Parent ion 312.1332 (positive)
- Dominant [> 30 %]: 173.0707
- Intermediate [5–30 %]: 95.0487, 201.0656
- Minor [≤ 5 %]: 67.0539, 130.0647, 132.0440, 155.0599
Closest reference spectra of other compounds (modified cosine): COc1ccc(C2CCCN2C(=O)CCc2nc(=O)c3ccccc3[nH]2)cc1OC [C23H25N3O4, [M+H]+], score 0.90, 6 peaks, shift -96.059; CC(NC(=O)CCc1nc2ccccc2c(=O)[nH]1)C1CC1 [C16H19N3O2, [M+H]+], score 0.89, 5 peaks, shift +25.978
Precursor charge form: [M+H]+
Neutral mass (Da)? 311.1270
Give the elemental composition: C17H17N3O3
Peak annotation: 201.0656 C11H9N2O2+, 173.0707 C10H9N2O+, 95.0487 C6H7O+
Sum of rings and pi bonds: 11
What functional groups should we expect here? amide; benzene ring; furan; pyrimidine
Putative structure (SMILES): O=C(CCc1nc(=O)c2ccccc2[nH]1)NCCc1ccco1
MS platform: Orbitrap ID-X
CE: 60% (normalized)
